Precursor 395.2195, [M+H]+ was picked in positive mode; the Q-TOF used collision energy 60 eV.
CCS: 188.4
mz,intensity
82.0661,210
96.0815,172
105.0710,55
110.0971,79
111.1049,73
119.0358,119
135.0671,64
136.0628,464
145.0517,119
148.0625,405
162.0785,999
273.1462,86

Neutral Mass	394.2117
Precursor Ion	C21H27N6O2+
Fragments	162.0785 C7H8N5+; 148.0625 C6H6N5+; 136.0628 C5H6N5+
Diagnostic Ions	136.0628 = protonated adenine
Formula	C21H26N6O2
Groups	amide; aniline nitrogen; benzene ring; piperidine; imidazole; pyrimidine
Smiles	Cc1ccc(C)c(OC2CCN(C(=O)C(C)n3cnc4c(N)ncnc43)CC2)c1
